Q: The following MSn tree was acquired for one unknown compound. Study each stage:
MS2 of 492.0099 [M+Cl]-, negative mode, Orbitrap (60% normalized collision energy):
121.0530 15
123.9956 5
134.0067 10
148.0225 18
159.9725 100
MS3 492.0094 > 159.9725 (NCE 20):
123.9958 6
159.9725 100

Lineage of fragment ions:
C22H17Cl3N3O2S- -(C16H13ClN2O2S)-> C6H4Cl2N-
{"formula": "C22H17Cl2N3O2S", "smiles": "Cc1cc(OCc2nc3ccccc3s2)ccc1NC(=O)Nc1ccc(Cl)c(Cl)c1", "name": "diflapolin"}
